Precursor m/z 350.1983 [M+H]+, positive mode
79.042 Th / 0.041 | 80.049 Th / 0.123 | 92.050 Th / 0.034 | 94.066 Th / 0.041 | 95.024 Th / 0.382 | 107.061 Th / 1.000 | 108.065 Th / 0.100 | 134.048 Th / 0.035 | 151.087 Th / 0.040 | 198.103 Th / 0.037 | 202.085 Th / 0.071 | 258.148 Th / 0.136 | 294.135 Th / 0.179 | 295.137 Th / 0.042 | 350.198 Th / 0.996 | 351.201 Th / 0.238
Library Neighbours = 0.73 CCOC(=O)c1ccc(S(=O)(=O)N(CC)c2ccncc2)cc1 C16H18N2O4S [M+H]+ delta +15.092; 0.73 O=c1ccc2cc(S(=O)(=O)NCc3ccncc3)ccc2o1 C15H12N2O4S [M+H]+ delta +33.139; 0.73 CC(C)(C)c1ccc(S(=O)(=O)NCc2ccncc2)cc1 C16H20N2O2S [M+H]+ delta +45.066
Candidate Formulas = C14H28ClF4N3 (+0.7 ppm), C20H23N5O (+2.2 ppm), C14H25F2N5O3 (-4.4 ppm), C15H29FN3O3P (-5.8 ppm), C15H23F4N5 (+5.9 ppm); 29 CHNOPSFCl formulas within 10 ppm
Formula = C20H23N5O
Neutral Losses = C4H8 (butene) to 294.135
Smiles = CC(C)(C)n1cc(C(=O)N(Cc2ccncc2)Cc2cccnc2)cn1
Instrument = Bruker timsTOF Pro 2
Collision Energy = stepped 20/40/60 eV
Ccs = 195.2
